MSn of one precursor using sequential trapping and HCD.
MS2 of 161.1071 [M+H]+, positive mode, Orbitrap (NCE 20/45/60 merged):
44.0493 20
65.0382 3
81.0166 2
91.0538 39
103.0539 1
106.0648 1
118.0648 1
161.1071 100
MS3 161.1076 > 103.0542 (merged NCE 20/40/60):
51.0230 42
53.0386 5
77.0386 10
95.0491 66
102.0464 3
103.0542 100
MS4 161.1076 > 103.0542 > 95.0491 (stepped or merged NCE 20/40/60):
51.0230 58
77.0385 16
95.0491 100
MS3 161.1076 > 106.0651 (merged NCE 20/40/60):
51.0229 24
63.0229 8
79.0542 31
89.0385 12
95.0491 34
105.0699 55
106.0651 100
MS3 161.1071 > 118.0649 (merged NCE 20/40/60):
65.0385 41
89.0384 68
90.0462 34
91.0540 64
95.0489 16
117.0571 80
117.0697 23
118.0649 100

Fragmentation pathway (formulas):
C10H13N2+ -(C2H6N2)-> C8H7+
C10H13N2+ -(C3H5N)-> C7H8N+
C10H13N2+ -(C2H5N)-> C8H8N+
1. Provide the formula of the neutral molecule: C10H12N2
2. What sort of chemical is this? Benzene and substituted derivatives
3. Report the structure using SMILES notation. c1ccc(CC2=NCCN2)cc1
